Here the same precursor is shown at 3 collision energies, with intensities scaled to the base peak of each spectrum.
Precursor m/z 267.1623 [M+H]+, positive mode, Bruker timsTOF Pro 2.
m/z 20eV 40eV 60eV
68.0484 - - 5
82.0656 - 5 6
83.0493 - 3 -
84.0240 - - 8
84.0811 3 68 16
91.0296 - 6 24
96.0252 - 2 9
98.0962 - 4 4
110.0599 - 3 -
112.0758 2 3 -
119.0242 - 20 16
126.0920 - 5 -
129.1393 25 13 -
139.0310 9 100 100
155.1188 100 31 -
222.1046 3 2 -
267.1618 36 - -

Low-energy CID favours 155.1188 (C8H15N2O+), whereas high-energy CID favours 139.0310 (C6H4FN2O+).
Question: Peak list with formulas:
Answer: 155.1188 C8H15N2O+, 139.0310 C6H4FN2O+, 129.1393 C7H17N2+, 119.0242 C6H3N2O+, 91.0296 C5H3N2+, 84.0811 C5H10N+
Question: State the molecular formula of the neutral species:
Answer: C13H19FN4O
Question: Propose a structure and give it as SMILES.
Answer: CN(C)CC1CCN(C(=O)Nc2ccncc2F)C1
